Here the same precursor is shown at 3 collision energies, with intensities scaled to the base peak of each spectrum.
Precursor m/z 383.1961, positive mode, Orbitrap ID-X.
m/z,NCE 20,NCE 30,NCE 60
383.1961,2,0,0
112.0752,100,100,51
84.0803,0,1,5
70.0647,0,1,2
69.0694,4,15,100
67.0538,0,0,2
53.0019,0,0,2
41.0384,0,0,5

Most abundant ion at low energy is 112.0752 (C6H10NO+); at high energy it is 69.0694 (C5H9+).
Give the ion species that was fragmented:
[M+H]+
Predicted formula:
C22H26N2O4
Elucidated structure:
O=C(Oc1cccc2c(OC(=O)N3CCCCC3)cccc12)N1CCCCC1
